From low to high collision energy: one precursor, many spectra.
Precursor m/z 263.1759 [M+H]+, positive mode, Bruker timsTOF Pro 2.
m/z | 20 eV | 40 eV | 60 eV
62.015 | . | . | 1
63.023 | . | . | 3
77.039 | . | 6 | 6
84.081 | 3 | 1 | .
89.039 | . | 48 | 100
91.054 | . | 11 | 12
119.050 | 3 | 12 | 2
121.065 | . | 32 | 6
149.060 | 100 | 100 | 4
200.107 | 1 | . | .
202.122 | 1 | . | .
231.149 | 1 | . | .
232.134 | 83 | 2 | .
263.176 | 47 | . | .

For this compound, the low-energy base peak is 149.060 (C9H9O2+) and the high-energy base peak is 89.039 (C7H5+).
1. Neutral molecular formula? C15H22N2O2
2. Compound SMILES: c1c(COC)cccc1C(=O)N1CCCC(NC)C1
